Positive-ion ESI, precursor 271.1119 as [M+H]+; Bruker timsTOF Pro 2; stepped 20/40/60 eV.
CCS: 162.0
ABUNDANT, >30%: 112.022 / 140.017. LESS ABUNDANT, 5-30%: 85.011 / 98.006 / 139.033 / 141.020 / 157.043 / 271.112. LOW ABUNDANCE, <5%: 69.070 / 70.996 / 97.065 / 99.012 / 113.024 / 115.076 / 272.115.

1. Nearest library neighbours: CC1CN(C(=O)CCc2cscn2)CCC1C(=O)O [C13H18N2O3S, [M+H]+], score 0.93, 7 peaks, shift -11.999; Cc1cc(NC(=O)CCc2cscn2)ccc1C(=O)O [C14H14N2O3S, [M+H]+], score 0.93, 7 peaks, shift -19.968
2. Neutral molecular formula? C12H18N2O3S
3. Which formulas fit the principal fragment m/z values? 157.043 C6H9N2OS+, 140.017 C6H6NOS+, 139.033 C6H7N2S+, 112.022 C5H6NS+, 98.006 C4H4NS+
4. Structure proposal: CC(C)(CCC(=O)O)NC(=O)CCc1cscn1
5. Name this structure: 4-methyl-4-[3-(1,3-thiazol-4-yl)propanamido]pentanoic acid
